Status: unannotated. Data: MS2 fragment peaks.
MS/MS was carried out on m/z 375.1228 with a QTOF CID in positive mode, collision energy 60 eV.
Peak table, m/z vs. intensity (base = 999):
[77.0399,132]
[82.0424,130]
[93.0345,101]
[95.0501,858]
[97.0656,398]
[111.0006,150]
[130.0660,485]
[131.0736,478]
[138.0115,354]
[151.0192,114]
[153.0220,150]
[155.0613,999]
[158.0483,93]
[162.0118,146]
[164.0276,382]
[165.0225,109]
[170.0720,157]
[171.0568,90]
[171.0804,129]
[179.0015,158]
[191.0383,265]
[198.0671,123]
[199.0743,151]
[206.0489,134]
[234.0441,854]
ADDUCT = [M+H]+
NEUTRAL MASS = 374.1146
PRECURSOR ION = C18H20ClN4O3+
FRAGMENTS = 234.0441 C11H9ClN3O+; 206.0489 C10H9ClN3+; 191.0383 C10H8ClN2+; 170.0720 C10H8N3+; 162.0118 C9H5ClN+; 111.0006 C6H4Cl+; 97.0656 C6H9O+; 95.0501 C6H7O+
FORMULA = C18H19ClN4O3
SMILES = COCC(NC(=O)Nc1nn(-c2ccccc2Cl)cc1C)c1ccco1
